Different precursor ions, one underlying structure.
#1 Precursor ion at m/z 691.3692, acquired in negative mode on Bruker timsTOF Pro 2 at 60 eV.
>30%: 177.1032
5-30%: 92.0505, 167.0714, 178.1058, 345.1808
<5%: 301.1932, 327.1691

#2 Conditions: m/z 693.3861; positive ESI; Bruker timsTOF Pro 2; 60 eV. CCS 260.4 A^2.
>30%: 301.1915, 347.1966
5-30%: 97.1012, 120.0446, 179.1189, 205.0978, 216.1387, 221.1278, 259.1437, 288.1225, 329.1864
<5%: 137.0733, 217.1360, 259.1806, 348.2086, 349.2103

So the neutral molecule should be 346.1882 from 691.3692 as [2M-H]-, 346.1894 from 693.3861 as [2M+H]+.
Based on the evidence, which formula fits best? C19H26N2O4
Determine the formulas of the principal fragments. from the [2M+H]+ precursor, 329.1864 C19H25N2O3+, 301.1915 C18H25N2O2+, 205.0978 C11H13N2O2+, 179.1189 C10H15N2O+, 120.0446 C7H6NO+
Can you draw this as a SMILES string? O=C(O)C1(CC(=O)Nc2ccc(C(=O)NC(C)C)cc2)CCCCC1
